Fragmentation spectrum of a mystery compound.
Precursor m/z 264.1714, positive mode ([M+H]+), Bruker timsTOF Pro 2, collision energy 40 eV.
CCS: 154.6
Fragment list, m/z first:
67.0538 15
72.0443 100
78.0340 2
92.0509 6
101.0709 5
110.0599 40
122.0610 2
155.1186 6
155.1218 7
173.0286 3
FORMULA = C14H21N3O2
SMILES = CN(C)C(=O)N1CCC(Oc2cccc(C)n2)CC1
